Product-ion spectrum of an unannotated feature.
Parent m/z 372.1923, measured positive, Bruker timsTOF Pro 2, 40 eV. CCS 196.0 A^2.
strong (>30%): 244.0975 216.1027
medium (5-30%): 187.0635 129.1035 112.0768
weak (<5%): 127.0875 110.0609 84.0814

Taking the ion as [M+H]+, the neutral mass is 372.1923 - 1.0073 = 371.1850 Da.
Got 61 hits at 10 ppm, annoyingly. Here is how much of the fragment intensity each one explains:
C20H25N3O4 +1.4 ppm, 100%
C15H25F4N3O3 +4.9 ppm, 100%
C18H22FN7O -5.3 ppm, 100%
C20H25F4NO -5.9 ppm, 95%
Parsimony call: C20H25N3O4 (+1.4 ppm, RDBE 10) beats C15H25F4N3O3, which covers the fragments equally but needs more heteroatom kinds.
Formulas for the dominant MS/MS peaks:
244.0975 C14H14NO3+, loss of C6H12N2O
216.1027 C13H14NO2+, loss of C7H12N2O2
187.0635 C11H9NO2+, loss of C9H17N2O2
129.1035 C6H13N2O+, loss of C14H13NO3
112.0768 C6H10NO+, loss of C14H16N2O3
84.0814 C5H10N+, loss of C15H16N2O4; tetrahydropyridinium (piperidine type)
Rough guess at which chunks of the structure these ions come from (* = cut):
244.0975 *C(=O)c1cc2c(OCC)cc3c(c2[nH]1)OC(C)C3
216.1027 *c1cc2c(OCC)cc3c(c2[nH]1)OC(C)C3
187.0635 *Oc1cc2c(c3[nH]c(*)cc13)OC(C)C2
129.1035 *N1CCC(C(N)=O)CC1
Identity: 1-{5-ethoxy-2-methyl-2H,3H,8H-furo[3,2-g]indole-7-carbonyl}piperidine-4-carboxamide, C20H25N3O4, structure CCOc1cc2c(c3[nH]c(C(=O)N4CCC(C(N)=O)CC4)cc13)OC(C)C2.
